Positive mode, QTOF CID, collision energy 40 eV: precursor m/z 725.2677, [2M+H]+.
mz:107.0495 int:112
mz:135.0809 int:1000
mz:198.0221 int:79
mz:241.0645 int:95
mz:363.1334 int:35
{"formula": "C18H22N2O4S", "precursor_ion": "C36H45N4O8S2+", "fragments": "198.0221 C8H8NO3S+; 135.0809 C9H11O+; 107.0495 C7H7O+", "diagnostic_ions": "107.0495 = hydroxybenzyl", "smiles": "CCOc1ccc(CN(C)C(=O)c2cccc(S(=O)(=O)NC)c2)cc1", "name": "N-[(4-ethoxyphenyl)methyl]-N-methyl-3-(methylsulfamoyl)benzamide"}
